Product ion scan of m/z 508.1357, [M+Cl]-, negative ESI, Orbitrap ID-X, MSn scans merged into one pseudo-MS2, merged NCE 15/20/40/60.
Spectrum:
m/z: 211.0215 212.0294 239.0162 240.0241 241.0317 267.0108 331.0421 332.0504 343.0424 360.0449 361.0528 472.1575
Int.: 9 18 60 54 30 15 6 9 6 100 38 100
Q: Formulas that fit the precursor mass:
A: C22H26F3NO7 (+0.3 ppm), C20H35Cl2FNO4P (-0.4 ppm), C28H27NO4S (+0.5 ppm), C19H32N5O3PS2 (-4.5 ppm), C20H32ClN5O2S2 (-4.9 ppm); 129 CHNOPSFCl formulas within 5 ppm
Q: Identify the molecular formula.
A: C28H27NO4S
Q: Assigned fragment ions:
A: 472.1575 C28H26NO4S-, 361.0528 C21H13O4S-, 239.0162 C14H7O2S-
Q: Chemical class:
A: Organic oxygen compounds > Organooxygen compounds > Carbonyl compounds
Q: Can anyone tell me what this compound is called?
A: raloxifene
Q: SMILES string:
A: O=C(c1ccc(OCCN2CCCCC2)cc1)c1c(-c2ccc(O)cc2)sc2cc(O)ccc12
